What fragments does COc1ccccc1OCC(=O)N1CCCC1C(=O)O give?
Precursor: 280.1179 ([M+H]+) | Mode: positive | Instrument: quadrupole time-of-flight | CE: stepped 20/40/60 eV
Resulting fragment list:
122.037:100 137.060:57 234.113:48 121.029:43 280.119:41 206.118:28 128.071:18 77.039:12 70.066:11 112.076:10 100.076:8 156.066:6 116.071:6 109.066:5 157.074:5 107.050:4
